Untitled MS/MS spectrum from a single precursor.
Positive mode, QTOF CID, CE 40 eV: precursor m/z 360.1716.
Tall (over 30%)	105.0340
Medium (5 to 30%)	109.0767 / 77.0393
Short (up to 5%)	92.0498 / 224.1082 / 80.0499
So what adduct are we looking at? [M+H]+
What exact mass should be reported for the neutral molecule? 359.1634
Write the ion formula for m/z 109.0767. C6H9N2+
Which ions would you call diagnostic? 105.0340 = benzoyl; 77.0393 = phenyl
Deduce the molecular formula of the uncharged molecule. C22H21N3O2
Rings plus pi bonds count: 14
Which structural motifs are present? amide, benzene ring, pyridine
Molecular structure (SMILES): O=C(NC(Cc1ccccc1)C(=O)NCc1cccnc1)c1ccccc1
What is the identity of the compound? 3-phenyl-2-(phenylformamido)-N-[(pyridin-3-yl)methyl]propanamide
